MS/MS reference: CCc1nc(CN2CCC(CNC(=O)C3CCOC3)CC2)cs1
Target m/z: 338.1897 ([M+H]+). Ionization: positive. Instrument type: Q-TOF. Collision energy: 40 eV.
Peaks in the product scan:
m/z (Th)	Int.
70.9955	12
96.0813	6
126.0382	100
128.0346	5
211.1456	2
223.1273	5
338.1902	6
CCS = 182.8
